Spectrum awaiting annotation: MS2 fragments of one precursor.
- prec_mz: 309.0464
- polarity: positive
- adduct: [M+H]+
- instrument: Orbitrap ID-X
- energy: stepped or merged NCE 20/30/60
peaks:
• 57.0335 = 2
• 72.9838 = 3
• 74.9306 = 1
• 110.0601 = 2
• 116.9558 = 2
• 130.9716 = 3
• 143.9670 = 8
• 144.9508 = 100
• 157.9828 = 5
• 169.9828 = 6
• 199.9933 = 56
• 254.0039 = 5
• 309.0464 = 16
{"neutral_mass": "308.0386", "precursor_ion": "C14H14ClN2O2S+", "fragments": "199.9933 C8H7ClNOS+, 169.9828 C7H5ClNS+, 157.9828 C6H5ClNS+, 144.9508 C5H2ClOS+, 143.9670 C5H3ClNS+", "formula": "C14H13ClN2O2S", "rdbe": "9", "smiles": "Cc1cc(OC2CN(C(=O)c3ccc(Cl)s3)C2)ccn1"}
